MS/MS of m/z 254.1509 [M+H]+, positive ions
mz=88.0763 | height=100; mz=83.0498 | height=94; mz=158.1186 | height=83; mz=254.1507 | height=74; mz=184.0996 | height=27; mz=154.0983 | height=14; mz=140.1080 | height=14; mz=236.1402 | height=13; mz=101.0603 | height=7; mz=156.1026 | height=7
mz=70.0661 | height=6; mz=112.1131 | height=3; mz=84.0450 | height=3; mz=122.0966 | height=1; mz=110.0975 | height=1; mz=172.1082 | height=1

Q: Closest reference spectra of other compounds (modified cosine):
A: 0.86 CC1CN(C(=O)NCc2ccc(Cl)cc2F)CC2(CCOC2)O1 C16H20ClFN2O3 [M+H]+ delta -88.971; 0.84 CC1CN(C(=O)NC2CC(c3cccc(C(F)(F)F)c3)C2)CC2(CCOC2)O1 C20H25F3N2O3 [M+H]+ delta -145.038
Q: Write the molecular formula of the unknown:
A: C12H19N3O3
Q: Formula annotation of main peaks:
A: 158.1186 C8H16NO2+, 154.0983 C7H12N3O+, 140.1080 C8H14NO+, 88.0763 C4H10NO+, 83.0498 C5H7O+
Q: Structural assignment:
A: CC1CN(C(=O)NCCC#N)CC2(CCOC2)O1
Q: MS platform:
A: Bruker timsTOF Pro 2
Q: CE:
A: 20 eV
